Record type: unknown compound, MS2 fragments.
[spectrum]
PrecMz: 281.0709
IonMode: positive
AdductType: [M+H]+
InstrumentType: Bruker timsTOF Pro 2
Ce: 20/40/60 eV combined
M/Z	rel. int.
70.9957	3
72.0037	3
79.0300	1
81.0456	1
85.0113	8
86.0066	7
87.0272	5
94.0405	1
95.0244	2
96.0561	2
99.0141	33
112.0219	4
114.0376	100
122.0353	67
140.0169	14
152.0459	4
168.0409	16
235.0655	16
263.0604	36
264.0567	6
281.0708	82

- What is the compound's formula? C11H12N4O3S
- Structure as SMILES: CCc1ncsc1C(=O)Nc1ccn(CC(=O)O)n1
